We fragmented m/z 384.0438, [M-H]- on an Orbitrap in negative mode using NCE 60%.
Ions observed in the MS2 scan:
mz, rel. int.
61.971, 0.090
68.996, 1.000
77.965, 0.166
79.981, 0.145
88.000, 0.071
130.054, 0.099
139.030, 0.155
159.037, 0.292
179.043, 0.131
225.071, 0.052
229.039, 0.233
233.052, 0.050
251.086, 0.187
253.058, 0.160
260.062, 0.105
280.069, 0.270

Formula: C16H11F4N3O2S
Name: Mavacoxib
Smiles: NS(=O)(=O)c1ccc(-n2nc(C(F)(F)F)cc2-c2ccc(F)cc2)cc1
